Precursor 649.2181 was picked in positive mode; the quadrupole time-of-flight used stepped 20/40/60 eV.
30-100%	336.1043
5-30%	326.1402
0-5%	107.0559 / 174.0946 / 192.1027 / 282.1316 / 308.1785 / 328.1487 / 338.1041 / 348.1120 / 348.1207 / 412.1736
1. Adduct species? [2M+Na]+
2. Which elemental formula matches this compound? C15H20FNO3S
3. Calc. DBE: 6
4. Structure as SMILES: Cc1cc(F)cc(C)c1C(=O)NCC1CCCCS1(=O)=O
5. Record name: N-[(1,1-dioxo-1lambda6-thian-2-yl)methyl]-4-fluoro-2,6-dimethylbenzamide
